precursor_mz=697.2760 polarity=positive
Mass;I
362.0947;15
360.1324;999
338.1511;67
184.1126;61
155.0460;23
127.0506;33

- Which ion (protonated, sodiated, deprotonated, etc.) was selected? [2M+Na]+
- Molecular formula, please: C19H19N3O3
- Identify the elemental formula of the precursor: C38H38N6NaO6+
- Connectivity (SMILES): CN(C(=O)CN1CCC(=O)NC1=O)c1ccccc1-c1ccccc1
- Instrument: Bruker timsTOF Pro 2
- Energy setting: 20/40/60 eV combined
- CCS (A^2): 254.5
